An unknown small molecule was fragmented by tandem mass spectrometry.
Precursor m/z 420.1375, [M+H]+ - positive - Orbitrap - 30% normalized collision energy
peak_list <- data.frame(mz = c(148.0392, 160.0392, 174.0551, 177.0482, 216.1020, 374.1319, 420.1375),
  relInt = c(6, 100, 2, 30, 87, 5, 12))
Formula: C23H21N3O3S
Smiles: CC(C)CC(C(=O)Nc1nc(-c2ccccc2)cs1)N1C(=O)c2ccccc2C1=O
